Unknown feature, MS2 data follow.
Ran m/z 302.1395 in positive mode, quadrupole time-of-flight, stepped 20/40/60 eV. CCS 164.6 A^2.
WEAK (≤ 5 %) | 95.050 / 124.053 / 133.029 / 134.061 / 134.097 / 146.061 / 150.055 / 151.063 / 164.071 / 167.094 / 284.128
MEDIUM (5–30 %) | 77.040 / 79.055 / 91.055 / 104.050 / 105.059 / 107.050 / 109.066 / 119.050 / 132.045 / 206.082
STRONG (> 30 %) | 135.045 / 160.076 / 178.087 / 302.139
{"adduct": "[M+H]+", "formula": "C17H19NO4", "groups": "carboxylic acid; tertiary amine; benzene ring; morpholine; furan", "smiles": "c1cc(C)oc1C1COCCN1Cc1ccccc1C(=O)O"}
